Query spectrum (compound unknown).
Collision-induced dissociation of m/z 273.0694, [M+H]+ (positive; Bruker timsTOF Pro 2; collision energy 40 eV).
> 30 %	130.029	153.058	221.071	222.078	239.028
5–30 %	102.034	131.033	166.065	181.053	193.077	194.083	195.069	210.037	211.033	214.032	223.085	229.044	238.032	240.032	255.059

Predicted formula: C14H12N2O2S
Connectivity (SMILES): c1ccc2c(-c3cccs3)nn(CCO)c(=O)c2c1
